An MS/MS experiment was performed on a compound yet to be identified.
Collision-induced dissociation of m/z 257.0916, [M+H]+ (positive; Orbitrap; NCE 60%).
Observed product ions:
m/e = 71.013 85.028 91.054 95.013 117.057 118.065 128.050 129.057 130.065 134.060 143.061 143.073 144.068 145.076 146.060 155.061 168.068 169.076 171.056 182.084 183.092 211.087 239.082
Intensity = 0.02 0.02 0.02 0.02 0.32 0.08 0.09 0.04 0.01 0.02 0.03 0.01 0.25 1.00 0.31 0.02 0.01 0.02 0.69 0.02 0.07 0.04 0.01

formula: C14H12N2O3
groups: carboxylic acid; amide; benzene ring; pyridine
smiles: O=C(O)C1CC1C(=O)Nc1ccc2ncccc2c1
